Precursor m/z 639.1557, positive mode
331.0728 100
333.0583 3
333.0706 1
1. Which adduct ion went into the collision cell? [2M+Na]+
2. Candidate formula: C14H16N2O4S
3. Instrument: Bruker timsTOF Pro 2
4. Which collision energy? 40 eV
5. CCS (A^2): 250.4
